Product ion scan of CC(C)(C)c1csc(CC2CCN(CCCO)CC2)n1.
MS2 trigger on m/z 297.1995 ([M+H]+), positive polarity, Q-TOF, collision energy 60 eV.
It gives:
(96.0811, 382),(99.0266, 206),(113.0422, 208),(140.0532, 1000),(155.0767, 954),(178.0685, 244),(192.0844, 183),(206.1002, 213)
